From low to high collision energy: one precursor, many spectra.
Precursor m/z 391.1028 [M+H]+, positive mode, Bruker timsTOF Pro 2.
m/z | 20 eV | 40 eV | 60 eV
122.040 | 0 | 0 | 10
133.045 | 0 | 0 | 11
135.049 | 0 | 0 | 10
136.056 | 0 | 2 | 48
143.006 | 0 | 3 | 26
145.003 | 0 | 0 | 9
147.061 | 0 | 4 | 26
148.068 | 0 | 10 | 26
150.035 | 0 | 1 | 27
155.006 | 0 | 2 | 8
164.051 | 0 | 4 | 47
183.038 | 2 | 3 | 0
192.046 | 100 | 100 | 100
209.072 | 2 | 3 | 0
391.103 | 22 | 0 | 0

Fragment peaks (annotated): 192.046 C10H7FNO2+; 164.051 C9H7FNO+; 150.035 C8H5FNO+; 148.068 C10H9F+; 147.061 C10H8F+; 143.006 C7H5ClF+; 136.056 C8H7FN+; 133.045 C9H6F+. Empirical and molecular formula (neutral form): C20H17ClF2N2O2. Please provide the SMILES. O=C1CCc2cc(C(=O)NCC3(c4ccc(F)cc4Cl)CC3)c(F)cc2N1. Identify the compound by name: N-{[1-(2-chloro-4-fluorophenyl)cyclopropyl]methyl}-7-fluoro-2-oxo-1,2,3,4-tetrahydroquinoline-6-carboxamide.
